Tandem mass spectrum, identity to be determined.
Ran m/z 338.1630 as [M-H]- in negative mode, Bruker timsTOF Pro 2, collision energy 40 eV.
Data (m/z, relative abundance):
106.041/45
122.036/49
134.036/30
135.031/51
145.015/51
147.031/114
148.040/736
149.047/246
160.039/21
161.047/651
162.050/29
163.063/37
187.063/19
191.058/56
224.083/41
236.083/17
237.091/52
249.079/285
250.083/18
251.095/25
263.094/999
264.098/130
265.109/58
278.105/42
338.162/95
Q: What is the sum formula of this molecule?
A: C18H21N5O2
Q: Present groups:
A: tertiary amine; benzene ring; morpholine; pyrimidine
Q: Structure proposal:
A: Cc1noc2ncnc(NCC3OCCN(C)C3c3ccccc3)c12
